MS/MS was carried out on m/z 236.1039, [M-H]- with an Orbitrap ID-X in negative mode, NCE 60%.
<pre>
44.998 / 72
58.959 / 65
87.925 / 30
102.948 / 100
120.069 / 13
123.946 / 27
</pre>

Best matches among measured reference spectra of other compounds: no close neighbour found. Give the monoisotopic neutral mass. 237.1113. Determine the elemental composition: C11H15N3O3. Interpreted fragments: 120.069 C7H8N2-, 44.998 CHO2-. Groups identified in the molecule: carboxylic acid; lactam; pyrazole. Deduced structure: Cc1c(C2C(C(=O)O)CC(=O)N2C)cnn1C.
